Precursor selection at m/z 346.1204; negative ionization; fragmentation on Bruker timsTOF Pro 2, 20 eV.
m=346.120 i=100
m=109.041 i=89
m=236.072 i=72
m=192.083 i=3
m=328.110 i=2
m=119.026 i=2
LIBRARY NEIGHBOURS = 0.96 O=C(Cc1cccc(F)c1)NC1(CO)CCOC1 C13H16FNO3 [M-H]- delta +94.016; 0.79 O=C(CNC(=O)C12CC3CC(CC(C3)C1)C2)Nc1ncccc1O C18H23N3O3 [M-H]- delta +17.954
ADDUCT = [M-H]-
CANDIDATE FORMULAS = C17H18FN3O4 (-1.3 ppm), C20H17N3O3 (+2.0 ppm), C12H27ClFN3OS2 (+2.5 ppm), C16H13N9O (+9.7 ppm); 75 CHNOPSFCl formulas within 10 ppm
FORMULA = C20H17N3O3
NAME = 2-({[1,1'-biphenyl]-4-yl}formamido)-N-(4-hydroxypyridin-3-yl)acetamide
SMILES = O=C(CNC(=O)c1ccc(-c2ccccc2)cc1)Nc1cnccc1O
